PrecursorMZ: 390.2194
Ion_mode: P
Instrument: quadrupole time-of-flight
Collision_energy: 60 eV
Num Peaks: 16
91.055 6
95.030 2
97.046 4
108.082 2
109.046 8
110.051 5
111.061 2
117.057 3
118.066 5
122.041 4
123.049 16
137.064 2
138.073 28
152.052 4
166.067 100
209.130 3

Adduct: [M+H]+
Diagnostic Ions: 109.046 = fluorobenzyl
Formula: C21H28FN3O3
Groups: amide, aniline nitrogen, benzene ring, piperidine, pyrrolidine, aryl fluoride
Smiles: CC(=O)N1CC2(CCN(C(=O)c3ccc(N(C)C)c(F)c3)CC2)C2COCC21
